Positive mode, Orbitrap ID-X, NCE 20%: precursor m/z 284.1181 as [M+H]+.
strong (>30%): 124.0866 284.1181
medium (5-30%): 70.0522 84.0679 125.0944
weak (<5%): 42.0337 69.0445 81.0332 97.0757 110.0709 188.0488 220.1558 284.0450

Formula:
C11H17N5O2S
In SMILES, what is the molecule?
c1(S(=O)(=O)Nc2cn(C)nc2CC)c(C)cnn1C
What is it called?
N-(3-ethyl-1-methyl-1H-pyrazol-4-yl)-1,4-dimethyl-1H-pyrazole-5-sulfonamide
